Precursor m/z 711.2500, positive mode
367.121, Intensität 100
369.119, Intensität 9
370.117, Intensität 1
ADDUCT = [2M+Na]+
FORMULA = C17H20N4O2S
INSTRUMENT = Bruker timsTOF Pro 2
COLLISION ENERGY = 40 eV
CCS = 261.3
